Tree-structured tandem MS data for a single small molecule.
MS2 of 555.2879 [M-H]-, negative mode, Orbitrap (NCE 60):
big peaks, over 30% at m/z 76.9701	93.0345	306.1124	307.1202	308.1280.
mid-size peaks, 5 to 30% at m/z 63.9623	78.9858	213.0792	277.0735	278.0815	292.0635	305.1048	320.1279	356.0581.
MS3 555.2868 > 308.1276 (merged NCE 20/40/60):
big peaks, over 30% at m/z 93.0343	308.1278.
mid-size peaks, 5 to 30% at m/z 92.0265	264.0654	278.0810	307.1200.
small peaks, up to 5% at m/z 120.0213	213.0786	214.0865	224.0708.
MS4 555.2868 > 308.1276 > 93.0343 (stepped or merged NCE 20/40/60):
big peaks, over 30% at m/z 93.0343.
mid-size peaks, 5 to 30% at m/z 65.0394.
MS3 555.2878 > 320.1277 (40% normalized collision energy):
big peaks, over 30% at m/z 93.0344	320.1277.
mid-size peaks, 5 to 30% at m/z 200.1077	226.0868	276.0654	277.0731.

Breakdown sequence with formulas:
C31H43N2O5S- -(C12H25NO2S)-> C19H18NO3- -(C13H13NO2)-> C6H5O-
C31H43N2O5S- -(C11H25NO2S)-> C20H18NO3-
Formula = C31H44N2O5S
Smiles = CCCCc1oc2ccc(NS(C)(=O)=O)cc2c1C(=O)c1ccc(OCCCN(CCCC)CCCC)cc1
Name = Dronedarone
